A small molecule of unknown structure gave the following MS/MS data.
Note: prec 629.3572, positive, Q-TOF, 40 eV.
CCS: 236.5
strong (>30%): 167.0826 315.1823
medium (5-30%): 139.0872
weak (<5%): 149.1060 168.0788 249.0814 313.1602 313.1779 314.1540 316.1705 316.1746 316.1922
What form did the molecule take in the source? [2M+H]+
Monoisotopic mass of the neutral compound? 314.1743
Which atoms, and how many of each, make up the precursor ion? C34H45N8O4+
MS2 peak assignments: 315.1823 C17H23N4O2+, 167.0826 C8H11N2O2+, 139.0872 C7H11N2O+
Empirical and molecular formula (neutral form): C17H22N4O2
Q: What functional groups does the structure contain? amide, urea, pyridine, pyrrolidine
Top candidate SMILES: c1ccc(C2CCCN2C(=O)CN2CCN(C3CC3)C2=O)cn1
Name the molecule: 1-cyclopropyl-3-{2-oxo-2-[2-(pyridin-3-yl)pyrrolidin-1-yl]ethyl}imidazolidin-2-one
